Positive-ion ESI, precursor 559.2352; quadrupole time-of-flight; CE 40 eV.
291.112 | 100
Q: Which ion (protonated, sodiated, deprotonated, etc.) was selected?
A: [2M+Na]+
Q: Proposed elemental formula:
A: C13H17FN2O3
